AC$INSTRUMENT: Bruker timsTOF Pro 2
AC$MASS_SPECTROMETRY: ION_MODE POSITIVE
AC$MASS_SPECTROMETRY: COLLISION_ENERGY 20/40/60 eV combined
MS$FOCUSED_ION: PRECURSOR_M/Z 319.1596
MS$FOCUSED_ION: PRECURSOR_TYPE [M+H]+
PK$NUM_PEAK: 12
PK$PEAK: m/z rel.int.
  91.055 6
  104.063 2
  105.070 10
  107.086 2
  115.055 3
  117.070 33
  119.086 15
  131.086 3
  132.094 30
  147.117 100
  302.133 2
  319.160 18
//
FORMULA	C16H22N4OS
SMILES	S(Cc1ccc(C(C)(C)C)cc1)c1nnc(C)n1CC(N)=O
